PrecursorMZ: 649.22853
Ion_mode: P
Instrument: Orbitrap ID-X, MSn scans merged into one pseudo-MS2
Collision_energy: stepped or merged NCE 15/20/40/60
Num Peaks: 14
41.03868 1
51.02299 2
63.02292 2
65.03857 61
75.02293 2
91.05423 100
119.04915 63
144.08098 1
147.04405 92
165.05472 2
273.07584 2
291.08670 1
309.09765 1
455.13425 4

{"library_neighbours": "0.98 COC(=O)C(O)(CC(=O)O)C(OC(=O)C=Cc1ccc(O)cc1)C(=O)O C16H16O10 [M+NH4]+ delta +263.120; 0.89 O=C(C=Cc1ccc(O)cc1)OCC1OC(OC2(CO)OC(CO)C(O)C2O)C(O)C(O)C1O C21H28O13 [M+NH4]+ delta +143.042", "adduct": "[M+H]+", "candidate_formulas": "C35H36O12 (+0.9 ppm), C19H45ClN6O12S2 (-2.0 ppm), C34H35Cl2FN6O2 (+4.6 ppm); 505 CHNOPSFCl formulas within 5 ppm", "formula": "C35H36O12", "precursor_ion": "C35H37O12+", "class": "Cinnamic acids and derivatives / Hydroxycinnamic acids and derivatives", "name": "feroxin B", "smiles": "CC1CC(OC2OC(COC(=O)C=Cc3ccc(O)cc3)C(OC(=O)C=Cc3ccc(O)cc3)C(O)C2O)Cc2cc(O)cc(O)c21"}
